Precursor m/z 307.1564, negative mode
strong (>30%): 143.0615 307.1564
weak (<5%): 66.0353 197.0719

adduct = [M-H]-
formula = C18H20N4O
groups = amide, benzene ring, imidazole
smiles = CC(C(=O)NCCn1cccc1)n1ccnc1-c1ccccc1
instrument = Bruker timsTOF Pro 2
collision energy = 20 eV
ccs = 179.3
